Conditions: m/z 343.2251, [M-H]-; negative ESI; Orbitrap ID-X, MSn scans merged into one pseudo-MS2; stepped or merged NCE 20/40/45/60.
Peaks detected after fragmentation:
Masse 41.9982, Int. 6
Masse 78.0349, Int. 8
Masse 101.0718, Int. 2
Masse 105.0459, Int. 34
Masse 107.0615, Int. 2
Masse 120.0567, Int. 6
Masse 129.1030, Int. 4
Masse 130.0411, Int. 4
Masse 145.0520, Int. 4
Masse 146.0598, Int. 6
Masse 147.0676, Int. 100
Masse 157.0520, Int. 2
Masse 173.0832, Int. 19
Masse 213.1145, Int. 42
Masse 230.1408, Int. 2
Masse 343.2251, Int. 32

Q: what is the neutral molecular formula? C18H28N6O. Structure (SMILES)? CCN(CC)CC(=O)NCC1CC(Nc2ncnc3cc(C)[nH]c23)C1.
